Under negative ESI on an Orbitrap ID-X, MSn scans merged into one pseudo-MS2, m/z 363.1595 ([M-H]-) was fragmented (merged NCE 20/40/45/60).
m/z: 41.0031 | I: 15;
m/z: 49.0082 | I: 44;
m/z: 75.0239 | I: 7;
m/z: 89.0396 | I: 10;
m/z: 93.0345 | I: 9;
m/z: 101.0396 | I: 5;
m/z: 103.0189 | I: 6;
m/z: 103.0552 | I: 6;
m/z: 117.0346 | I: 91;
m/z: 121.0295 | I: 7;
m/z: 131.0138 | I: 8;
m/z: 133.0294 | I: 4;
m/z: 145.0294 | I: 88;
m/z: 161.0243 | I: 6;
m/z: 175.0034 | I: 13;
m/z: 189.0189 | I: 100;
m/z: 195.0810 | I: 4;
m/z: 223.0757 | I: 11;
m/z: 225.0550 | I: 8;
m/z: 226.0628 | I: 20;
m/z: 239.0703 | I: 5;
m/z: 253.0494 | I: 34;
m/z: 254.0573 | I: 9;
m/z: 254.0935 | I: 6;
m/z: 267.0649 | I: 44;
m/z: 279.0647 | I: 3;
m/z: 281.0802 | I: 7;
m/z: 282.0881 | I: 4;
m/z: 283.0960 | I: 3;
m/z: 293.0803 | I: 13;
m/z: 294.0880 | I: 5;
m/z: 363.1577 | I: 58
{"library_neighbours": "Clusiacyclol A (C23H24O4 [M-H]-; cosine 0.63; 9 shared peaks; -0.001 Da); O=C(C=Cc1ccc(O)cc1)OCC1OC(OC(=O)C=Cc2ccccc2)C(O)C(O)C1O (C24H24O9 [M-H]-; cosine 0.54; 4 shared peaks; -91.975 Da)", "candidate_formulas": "C24H25FS (+1.9 ppm), C23H24O4 (-1.9 ppm), C13H28ClF3N4S (-2.1 ppm), C14H26FN4O4P (-2.2 ppm); 37 CHNOPSFCl formulas within 5 ppm", "formula": "C23H24O4", "fragments": "293.0803 C18H13O4-; 226.0628 C14H10O3-; 223.0757 C15H11O2-; 89.0396 C7H5-; 41.0031 C2HO-", "np_class": "Polyketides; Phloroglucinols", "smiles": "CC12CCC3C(C1)c1c(cc(O)c(C(=O)c4ccccc4)c1OC3(C)C)O2", "name": "Clusiacitran A", "reported_from": "Clusia multiflora"}
